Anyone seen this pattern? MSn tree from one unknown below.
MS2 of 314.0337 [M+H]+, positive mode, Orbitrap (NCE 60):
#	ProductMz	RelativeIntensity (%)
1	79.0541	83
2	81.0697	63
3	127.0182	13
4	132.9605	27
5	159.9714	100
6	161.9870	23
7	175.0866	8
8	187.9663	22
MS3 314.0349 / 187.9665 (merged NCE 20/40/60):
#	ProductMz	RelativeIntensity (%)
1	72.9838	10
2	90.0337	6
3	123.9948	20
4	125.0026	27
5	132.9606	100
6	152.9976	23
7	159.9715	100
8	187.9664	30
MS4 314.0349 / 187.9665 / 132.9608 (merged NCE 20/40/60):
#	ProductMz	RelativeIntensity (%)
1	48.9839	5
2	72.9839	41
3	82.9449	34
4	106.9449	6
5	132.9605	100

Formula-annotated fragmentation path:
C14H14Cl2NO3+, minus C7H10O2 gives C7H4Cl2NO+, minus C2HNO gives C5H3Cl2+
{"formula": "C14H13Cl2NO3", "smiles": "O=C(O)C1CC=CCC1C(=O)Nc1cc(Cl)ccc1Cl"}
